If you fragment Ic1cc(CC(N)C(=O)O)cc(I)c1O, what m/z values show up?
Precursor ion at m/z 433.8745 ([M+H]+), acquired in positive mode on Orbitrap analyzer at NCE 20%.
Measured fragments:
m=260.9647;h=0.03 = C8H8INO+
m=289.9436;h=0.39 = C9H7IO3+
m=370.8423;h=0.02 = C8H5I2O+
m=374.8371;h=0.06
m=387.8688;h=1.00 = C8H8I2NO+
m=416.8478;h=0.24 = C9H7I2O3+
m=433.8744;h=0.27 = C9H10I2NO3+
